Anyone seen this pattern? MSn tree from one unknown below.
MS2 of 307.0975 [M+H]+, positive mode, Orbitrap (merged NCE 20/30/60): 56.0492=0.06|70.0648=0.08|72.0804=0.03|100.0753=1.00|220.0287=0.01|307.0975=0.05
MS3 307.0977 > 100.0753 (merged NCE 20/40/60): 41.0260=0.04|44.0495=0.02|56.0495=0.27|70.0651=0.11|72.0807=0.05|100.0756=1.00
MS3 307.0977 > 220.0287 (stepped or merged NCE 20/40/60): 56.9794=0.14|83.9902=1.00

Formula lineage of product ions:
C12H15N6O2S+ -(C7H5N5OS)-> C5H10NO+
C12H15N6O2S+ -(C4H9NO)-> C8H6N5OS+
1. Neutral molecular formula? C12H14N6O2S
2. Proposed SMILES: Cc1cc(-c2nn3c(CN4CCOCC4)nnc3s2)no1
